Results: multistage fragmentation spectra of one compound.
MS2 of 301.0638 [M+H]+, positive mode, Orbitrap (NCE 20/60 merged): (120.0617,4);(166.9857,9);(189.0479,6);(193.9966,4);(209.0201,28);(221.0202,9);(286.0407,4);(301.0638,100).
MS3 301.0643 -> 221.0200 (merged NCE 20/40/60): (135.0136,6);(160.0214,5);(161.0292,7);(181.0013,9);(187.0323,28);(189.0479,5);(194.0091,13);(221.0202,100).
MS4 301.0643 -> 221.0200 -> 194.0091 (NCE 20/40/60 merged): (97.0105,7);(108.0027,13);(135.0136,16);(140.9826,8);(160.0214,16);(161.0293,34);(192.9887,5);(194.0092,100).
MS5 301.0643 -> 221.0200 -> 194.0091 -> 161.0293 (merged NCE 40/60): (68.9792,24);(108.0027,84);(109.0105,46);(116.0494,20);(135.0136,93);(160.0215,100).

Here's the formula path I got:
C13H15F2N2S2+ -(C3H6F2)-> C10H9N2S2+ -(CHN)-> C9H8NS2+ -(HS)-> C9H7NS+
formula: C13H14F2N2S2
smiles: CSc1cccc2sc(N3CCC(F)(F)CC3)nc12
